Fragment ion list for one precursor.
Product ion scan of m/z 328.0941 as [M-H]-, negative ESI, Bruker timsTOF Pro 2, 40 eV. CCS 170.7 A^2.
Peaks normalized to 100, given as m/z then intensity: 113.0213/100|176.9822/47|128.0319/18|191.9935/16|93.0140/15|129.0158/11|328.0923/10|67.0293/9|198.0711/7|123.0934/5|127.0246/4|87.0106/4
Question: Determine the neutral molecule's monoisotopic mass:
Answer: 329.1010
Question: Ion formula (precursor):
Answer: C14H16F2N3O2S-
Question: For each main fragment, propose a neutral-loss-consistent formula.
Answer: 191.9935 C6H4F2NO2S-, 176.9822 C6H3F2O2S-, 113.0213 C6H3F2-, 93.0140 C6H2F-, 67.0293 C3H3N2-
Question: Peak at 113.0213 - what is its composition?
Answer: C6H3F2-
Question: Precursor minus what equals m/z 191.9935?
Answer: C8H12N2
Question: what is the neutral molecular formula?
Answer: C14H17F2N3O2S
Question: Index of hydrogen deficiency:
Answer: 7
Question: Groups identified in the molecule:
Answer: sulfonamide; benzene ring; imidazole; aryl fluoride
Question: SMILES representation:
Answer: CC(C)Cn1ccnc1CNS(=O)(=O)c1cc(F)cc(F)c1
Question: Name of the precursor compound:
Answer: 3,5-difluoro-N-{[1-(2-methylpropyl)-1H-imidazol-2-yl]methyl}benzene-1-sulfonamide
